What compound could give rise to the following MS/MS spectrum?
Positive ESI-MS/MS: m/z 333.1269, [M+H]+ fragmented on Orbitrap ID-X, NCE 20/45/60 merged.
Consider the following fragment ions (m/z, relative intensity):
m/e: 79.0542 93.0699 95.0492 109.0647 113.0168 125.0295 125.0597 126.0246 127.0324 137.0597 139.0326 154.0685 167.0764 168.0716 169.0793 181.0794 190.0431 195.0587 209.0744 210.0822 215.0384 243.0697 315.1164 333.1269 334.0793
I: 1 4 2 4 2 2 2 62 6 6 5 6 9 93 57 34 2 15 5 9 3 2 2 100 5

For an [M+H]+ ion, the uncharged species has mass 333.1269 - 1.0073 = 332.1196 Da.
Elemental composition C17H20N2O3S (+0.5 ppm, RDBE 9), picked from 37 formulas within 5 ppm.
Product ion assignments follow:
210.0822 C10H14N2OS+, loss of C7H7O2
195.0587 C9H11N2OS+, loss of C8H10O2
181.0794 C9H13N2S+, loss of C8H8O3
169.0793 C8H13N2S+, loss of C9H8O3
168.0716 C8H12N2S+, loss of C9H9O3
154.0685 C8H12NS+, loss of C9H9NO3
137.0597 C8H9O2+, loss of C9H12N2OS
127.0324 C5H7N2S+, loss of C12H14O3
126.0246 C5H6N2S+, loss of C12H15O3
Suggested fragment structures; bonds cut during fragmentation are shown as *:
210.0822 *CC(=O)Nc1nc2c(s1)CC(C)CC2
195.0587 *C(=O)Nc1nc2c(s1)CC(C)CC2
169.0793 *Nc1nc2c(s1)CC(C)CC2
168.0716 *Nc1nc2c(s1)CC(C)CC2
These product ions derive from COc1ccc(OCC(=O)Nc2nc3c(s2)CC(C)CC3)cc1, molecular formula C17H20N2O3S.
Can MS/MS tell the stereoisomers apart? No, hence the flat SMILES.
